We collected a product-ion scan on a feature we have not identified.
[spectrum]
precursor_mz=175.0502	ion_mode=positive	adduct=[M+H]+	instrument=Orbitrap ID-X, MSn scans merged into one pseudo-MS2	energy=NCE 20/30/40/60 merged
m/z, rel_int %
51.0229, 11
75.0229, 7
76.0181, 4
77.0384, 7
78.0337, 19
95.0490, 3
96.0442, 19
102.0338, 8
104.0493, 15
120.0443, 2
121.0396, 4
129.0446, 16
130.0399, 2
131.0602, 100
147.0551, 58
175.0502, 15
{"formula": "C9H6N2O2", "smiles": "O=C(O)c1ccc2cnccc2n1"}
